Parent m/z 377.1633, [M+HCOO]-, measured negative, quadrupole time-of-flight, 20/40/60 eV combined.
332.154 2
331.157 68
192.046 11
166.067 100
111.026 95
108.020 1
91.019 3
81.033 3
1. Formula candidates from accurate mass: C17H21FN4O2 (+0.7 ppm), C17H29FOS2 (+2.1 ppm), C12H22ClFN8 (+3.3 ppm), C10H26FN4O5P (+7.9 ppm); 40 CHNOPSFCl formulas within 10 ppm
2. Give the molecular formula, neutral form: C17H21FN4O2
3. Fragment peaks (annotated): 331.157 C17H20FN4O2-; 166.067 C9H9FNO-; 111.026 C6H4FO-; 91.019 C6H3O-
4. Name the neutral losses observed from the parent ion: CH2O2 (formic acid from the adduct) to 331.157
5. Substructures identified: urea, benzene ring, pyrazole, aryl fluoride
6. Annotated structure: CC(C)(C)n1cc(NC(=O)NC2CCOc3ccc(F)cc32)cn1
